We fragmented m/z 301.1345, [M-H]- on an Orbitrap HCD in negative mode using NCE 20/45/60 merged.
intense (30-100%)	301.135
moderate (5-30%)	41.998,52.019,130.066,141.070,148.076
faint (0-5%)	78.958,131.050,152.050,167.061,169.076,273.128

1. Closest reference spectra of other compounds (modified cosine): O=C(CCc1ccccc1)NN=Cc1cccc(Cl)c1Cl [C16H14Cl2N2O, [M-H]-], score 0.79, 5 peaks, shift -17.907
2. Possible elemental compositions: C20H18N2O (-0.5 ppm), C14H23ClF4 (-2.2 ppm), C13H15FN8 (+4.7 ppm); 16 CHNOPSFCl formulas within 5 ppm
3. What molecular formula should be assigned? C20H18N2O
4. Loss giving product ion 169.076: C9H8O
5. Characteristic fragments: 41.998 = cyanate
6. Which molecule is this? N'-(1-naphthylmethylene)-3-phenylpropanohydrazide
7. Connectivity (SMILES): O=C(CCc1ccccc1)NN=Cc1cccc2ccccc12
